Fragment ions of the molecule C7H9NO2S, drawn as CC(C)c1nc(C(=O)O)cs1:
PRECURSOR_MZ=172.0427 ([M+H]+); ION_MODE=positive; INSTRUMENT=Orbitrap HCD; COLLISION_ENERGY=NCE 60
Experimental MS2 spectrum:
```
41.0384 [4] = C3H5+
43.0540 [5] = C3H7+
52.0179 [3]
55.0540 [4]
56.9791 [100]
58.9947 [3]
65.0382 [3]
68.0491 [2]
82.0648 [4]
83.9899 [74] = C3H2NS+
84.9739 [9]
109.0104 [2] = C6H5S+
126.0370 [7] = C6H8NS+
172.0427 [11] = C7H10NO2S+
```
